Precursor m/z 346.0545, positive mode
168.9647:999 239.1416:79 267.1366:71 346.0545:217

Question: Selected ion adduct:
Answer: [M+H]+
Question: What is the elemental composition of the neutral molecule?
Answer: C16H16BrN3O
Question: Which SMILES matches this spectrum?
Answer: Cc1nc(C)c2c(n1)N(Cc1ccc(Br)cc1)C(=O)CC2
Question: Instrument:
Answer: Orbitrap ID-X
Question: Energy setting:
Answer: NCE 45
